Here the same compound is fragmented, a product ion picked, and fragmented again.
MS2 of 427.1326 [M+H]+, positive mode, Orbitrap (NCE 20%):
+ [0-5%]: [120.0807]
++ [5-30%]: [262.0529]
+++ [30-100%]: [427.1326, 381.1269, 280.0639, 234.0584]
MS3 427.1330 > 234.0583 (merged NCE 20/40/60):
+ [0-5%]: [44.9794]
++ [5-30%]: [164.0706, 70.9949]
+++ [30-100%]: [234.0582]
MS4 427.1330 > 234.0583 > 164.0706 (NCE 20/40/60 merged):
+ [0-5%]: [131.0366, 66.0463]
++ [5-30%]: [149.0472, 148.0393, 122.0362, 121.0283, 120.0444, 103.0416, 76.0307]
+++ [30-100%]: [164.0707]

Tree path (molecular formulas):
C22H23N2O5S+ -(C10H11NO3)-> C12H12NO2S+ -(C3H2S)-> C9H10NO2+
1. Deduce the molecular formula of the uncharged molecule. C22H22N2O5S
2. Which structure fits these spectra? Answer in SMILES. COc1ccc(-c2nc(CC(=O)NC(Cc3ccccc3)C(=O)O)cs2)cc1OC
